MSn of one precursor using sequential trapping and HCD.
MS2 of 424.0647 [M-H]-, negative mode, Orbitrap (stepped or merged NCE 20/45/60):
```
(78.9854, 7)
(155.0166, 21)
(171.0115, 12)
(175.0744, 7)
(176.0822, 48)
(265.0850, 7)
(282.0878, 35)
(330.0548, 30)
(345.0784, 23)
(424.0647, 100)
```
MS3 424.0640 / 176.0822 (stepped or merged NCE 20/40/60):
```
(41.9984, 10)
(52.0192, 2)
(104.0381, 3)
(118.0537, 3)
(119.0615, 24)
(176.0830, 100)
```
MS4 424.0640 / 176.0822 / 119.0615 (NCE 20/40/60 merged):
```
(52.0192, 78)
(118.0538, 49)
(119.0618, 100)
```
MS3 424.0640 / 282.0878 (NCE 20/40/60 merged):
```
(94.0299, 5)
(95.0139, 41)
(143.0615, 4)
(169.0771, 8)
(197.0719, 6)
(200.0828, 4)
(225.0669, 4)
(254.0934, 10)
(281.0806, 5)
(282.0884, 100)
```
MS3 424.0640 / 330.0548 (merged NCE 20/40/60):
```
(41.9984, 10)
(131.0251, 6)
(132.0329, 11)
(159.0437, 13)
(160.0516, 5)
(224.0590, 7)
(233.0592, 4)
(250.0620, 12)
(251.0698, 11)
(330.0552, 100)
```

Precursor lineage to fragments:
C17H18N3O6S2-, minus C8H8O5S2 gives C9H10N3O-, minus C2H3NO gives C7H7N2-
C17H18N3O6S2-, minus C2H6O2S gives C15H12N3O4S-
Elemental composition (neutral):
C17H19N3O6S2
Tentative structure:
COc1ccc(S(C)(=O)=O)cc1S(=O)(=O)Nc1ccc2c(c1)CN(C)C(=O)N2
